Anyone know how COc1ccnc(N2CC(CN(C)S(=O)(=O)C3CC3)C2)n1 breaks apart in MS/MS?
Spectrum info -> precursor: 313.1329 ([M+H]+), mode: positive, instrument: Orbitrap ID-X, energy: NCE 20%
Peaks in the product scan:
<mass>313.1328 164.0814 165.0891</mass>
<ab>1.00 0.10 0.05</ab>
